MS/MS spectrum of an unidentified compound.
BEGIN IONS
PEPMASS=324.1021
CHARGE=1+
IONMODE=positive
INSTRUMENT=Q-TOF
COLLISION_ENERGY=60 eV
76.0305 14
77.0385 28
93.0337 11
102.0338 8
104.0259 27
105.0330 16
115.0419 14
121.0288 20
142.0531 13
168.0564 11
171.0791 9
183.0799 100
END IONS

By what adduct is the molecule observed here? [M+H]+. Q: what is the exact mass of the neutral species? 323.0940. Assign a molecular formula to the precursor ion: C14H18N3O4S+. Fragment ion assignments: 168.0564 C10H6N3+, 105.0330 C7H5O+, 104.0259 C5H2N3+, 77.0385 C6H5+, 76.0305 C6H4+. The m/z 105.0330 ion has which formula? C7H5O+. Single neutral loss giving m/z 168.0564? C4H12O4S. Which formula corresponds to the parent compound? C14H17N3O4S. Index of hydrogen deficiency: 8. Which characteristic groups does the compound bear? amide; methoxy; benzene ring; pyrazole. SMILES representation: COCCS(=O)(=O)c1ccc(C(=O)Nc2cc(C)n[nH]2)cc1.
